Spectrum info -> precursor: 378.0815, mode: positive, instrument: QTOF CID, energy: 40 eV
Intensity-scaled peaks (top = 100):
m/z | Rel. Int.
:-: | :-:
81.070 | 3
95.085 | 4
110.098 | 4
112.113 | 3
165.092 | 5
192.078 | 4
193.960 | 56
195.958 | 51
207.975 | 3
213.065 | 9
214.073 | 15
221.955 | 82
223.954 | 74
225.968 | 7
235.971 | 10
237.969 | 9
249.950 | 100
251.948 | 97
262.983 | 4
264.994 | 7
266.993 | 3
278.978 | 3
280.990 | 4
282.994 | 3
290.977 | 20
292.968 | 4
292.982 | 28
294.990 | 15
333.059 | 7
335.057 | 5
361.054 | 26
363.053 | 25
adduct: [M+H]+
neutral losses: H3N (ammonia) to 361.054
formula: C17H20BrN3O2
smiles: CC(N)C1CCCN(C(=O)c2cc(=O)[nH]c3c(Br)cccc23)C1
